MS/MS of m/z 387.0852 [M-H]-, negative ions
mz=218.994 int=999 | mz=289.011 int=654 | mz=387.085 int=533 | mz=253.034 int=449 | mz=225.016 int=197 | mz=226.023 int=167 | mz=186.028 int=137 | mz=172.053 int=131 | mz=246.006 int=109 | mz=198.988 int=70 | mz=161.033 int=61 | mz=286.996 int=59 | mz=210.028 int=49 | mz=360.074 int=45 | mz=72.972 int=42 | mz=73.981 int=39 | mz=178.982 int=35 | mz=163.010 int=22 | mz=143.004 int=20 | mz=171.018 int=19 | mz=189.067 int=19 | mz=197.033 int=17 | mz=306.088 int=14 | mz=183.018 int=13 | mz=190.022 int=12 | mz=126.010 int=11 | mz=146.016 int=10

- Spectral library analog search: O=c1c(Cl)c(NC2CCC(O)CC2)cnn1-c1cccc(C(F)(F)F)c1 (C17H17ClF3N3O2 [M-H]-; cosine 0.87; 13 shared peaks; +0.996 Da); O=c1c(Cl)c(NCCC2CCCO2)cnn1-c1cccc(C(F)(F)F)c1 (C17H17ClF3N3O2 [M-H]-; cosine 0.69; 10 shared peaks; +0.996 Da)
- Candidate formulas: C16H16ClF3N4O2 (+2.8 ppm), C11H16N8O6S (+2.9 ppm), C16H22ClN2O5P (-7.8 ppm), C16H21ClF4O2S (+9.8 ppm); 182 CHNOPSFCl formulas within 10 ppm
- Which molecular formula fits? C16H16ClF3N4O2
- 2D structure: O=c1c(Cl)c(NC2CCC(O)CC2)cnn1-c1ccc(C(F)(F)F)cn1
- Instrument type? Bruker timsTOF Pro 2
- Which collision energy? 40 eV
- CCS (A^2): 189.5
